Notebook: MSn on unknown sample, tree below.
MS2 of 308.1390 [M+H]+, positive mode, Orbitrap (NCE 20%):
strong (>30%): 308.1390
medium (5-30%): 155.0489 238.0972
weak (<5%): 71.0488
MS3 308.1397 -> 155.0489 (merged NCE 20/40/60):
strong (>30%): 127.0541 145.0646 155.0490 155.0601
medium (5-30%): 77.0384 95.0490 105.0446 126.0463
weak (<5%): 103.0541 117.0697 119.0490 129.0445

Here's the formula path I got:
C18H18N3O2+ -(C7H11N3O)-> C11H7O+
What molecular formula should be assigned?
C18H17N3O2
Resolved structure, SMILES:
O=C(Nc1cnn(C2CCOC2)c1)c1cccc2ccccc12
